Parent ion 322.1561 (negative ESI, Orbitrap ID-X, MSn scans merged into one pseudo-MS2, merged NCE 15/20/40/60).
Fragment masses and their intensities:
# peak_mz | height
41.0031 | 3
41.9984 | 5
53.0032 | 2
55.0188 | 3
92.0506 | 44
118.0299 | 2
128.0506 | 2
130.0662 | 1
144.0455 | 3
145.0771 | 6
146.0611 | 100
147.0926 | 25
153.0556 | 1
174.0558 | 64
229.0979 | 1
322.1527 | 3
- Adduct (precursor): [M-H]-
- Monoisotopic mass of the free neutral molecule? 323.1634
- What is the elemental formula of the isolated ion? C19H20N3O2-
- For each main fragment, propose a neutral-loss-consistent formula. 174.0558 C10H8NO2-; 147.0926 C9H11N2-; 146.0611 C9H8NO-; 145.0771 C9H9N2-; 92.0506 C6H6N-
- m/z 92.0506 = C6H6N-
- Which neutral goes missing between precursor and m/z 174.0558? C9H12N2
- Which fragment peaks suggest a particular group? 41.9984 = cyanate
- Formula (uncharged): C19H21N3O2
- Determine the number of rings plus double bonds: 11
- Functional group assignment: amide, benzene ring
- Compound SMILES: CC(=NNC(=O)CCC(=O)Nc1ccccc1)c1ccc(C)cc1
- What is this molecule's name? 4-{2-[1-(4-methylphenyl)ethylidene]hydrazino}-4-oxo-N-phenylbutanamide
